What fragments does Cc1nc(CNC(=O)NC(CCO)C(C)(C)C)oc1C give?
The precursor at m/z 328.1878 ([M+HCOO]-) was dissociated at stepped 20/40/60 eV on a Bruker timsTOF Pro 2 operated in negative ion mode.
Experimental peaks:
**Big peaks (>30%)** 219.1617	282.1813 [C14H24N3O3-]
**Mid-size peaks (5-30%)** 176.1197 [C10H14N3-]
**Small peaks (<5%)** 107.0602 [C6H7N2-]	124.0889 [C6H10N3-]	125.0708 [C6H9N2O-]	151.0537
